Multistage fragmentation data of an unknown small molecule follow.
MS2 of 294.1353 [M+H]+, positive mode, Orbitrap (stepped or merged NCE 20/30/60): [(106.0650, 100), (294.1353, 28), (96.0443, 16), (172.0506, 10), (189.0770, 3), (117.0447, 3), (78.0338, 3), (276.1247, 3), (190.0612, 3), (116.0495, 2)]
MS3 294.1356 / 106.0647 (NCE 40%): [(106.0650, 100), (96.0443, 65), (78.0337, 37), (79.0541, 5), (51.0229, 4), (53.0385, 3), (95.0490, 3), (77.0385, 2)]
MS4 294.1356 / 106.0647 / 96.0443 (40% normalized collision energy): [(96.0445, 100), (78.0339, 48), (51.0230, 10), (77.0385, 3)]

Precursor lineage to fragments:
C16H16N5O+, minus C9H8N4O gives C7H8N+
Assigned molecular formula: C16H15N5O. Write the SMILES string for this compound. CC(NC(=O)c1cnn(-c2ccccc2)n1)c1ccccn1.
